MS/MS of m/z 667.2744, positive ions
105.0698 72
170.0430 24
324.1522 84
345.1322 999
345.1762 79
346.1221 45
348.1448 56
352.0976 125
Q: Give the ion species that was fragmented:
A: [2M+Na]+
Q: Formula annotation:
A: C18H18N4O2
Q: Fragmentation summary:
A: 345.1322 C18H18N4NaO2+
Q: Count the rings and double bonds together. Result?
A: 12
Q: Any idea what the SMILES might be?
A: O=C(NCc1nnc(C2CC2)n1C1CC1)c1coc2ccccc12
Q: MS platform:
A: Bruker timsTOF Pro 2
Q: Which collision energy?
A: 60 eV
Q: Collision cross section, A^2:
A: 251.1
